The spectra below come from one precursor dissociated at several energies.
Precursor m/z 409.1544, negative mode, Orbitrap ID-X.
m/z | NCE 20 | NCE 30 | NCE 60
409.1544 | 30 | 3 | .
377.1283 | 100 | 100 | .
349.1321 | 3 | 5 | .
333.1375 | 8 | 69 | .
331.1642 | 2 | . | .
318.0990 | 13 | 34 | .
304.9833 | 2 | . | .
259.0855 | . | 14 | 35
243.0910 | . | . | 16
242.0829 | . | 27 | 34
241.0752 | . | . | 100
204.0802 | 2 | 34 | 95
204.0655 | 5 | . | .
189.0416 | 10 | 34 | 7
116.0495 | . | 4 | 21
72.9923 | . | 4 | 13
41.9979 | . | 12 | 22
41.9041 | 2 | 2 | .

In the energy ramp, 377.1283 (C25H17N2O2-) starts as the base peak and 241.0752 (C17H9N2-) ends as it.
Question: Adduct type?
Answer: [M-H]-
Question: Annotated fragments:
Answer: 377.1283 C25H17N2O2-; 333.1375 C24H17N2-; 318.0990 C19H14N2O3-; 259.0855 C17H11N2O-; 243.0910 C17H11N2-; 241.0752 C17H9N2-; 204.0802 C15H10N-; 189.0416 C10H7NO3-
Question: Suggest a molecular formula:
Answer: C26H22N2O3
Question: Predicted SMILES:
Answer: COC(=O)C(Cc1ccccc1)NC(=O)c1cc(-c2ccccc2)nc2ccccc12
